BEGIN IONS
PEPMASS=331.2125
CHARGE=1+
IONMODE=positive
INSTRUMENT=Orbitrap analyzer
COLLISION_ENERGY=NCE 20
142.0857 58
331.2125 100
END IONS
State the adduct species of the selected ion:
[M+H]+
exact_mass_neutral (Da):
330.2056
Formulas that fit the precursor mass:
C15H30ClF3N2 (+0.8 ppm), C18H26N4O2 (-1.1 ppm), C17H30O6 (+3.0 ppm), C11H26N10S (-3.1 ppm), C15H27FN4O3 (-4.5 ppm); 12 CHNOPSFCl formulas within 5 ppm
Which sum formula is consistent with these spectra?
C18H26N4O2
Output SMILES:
O=C1CCOCCN1CCN1CCC2CN(c3ccccn3)CC21
